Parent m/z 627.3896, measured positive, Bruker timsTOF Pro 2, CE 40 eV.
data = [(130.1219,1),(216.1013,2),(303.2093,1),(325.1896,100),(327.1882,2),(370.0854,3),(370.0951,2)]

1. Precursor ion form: [2M+Na]+
2. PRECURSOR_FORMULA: C36H52N4NaO4+
3. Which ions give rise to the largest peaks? 325.1896 C18H26N2NaO2+
4. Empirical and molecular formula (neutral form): C18H26N2O2
5. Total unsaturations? 7
6. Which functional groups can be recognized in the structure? methoxy; urea; benzene ring
7. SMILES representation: COC1CCCCC1NC(=O)NC1Cc2ccccc2C1C
8. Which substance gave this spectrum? 1-[(1S,2S)-2-methoxycyclohexyl]-3-[(1RS,2SR)-1-methyl-2,3-dihydro-1H-inden-2-yl]urea
